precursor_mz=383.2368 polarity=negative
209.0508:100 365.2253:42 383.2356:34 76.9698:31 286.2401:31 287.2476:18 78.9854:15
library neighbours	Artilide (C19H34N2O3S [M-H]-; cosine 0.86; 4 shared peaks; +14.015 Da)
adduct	[M-H]-
candidate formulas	C21H29FN6 (+0.8 ppm), C14H37N6O2PS (+1.2 ppm), C17H34F2N2O5 (+1.3 ppm), C20H36N2O3S (-1.5 ppm), C17H37FN2O4S (-4.5 ppm); 23 CHNOPSFCl formulas within 5 ppm
formula	C20H36N2O3S
fragments	365.2253 C20H33N2O2S-, 209.0508 C10H11NO2S-, 76.9698 CHO2S-
rdbe	4
groups	alcohol; tertiary amine; aniline nitrogen; sulfonamide; benzene ring
smiles	CCCCCCCN(CC)CCCC(O)c1ccc(NS(C)(=O)=O)cc1
name	Ibutilide
instrument	Orbitrap ID-X
collision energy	NCE 45%
